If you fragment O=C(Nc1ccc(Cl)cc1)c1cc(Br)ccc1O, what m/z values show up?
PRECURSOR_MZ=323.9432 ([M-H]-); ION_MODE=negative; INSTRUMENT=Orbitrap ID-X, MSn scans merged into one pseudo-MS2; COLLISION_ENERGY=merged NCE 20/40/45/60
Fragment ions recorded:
tall (> 30 %): 78.9186 [Br-] / 170.9450 [C6H4BrO-] / 323.9420 [C13H8BrClNO2-]. short (≤ 5 %): 126.0114 [C6H5ClN-].
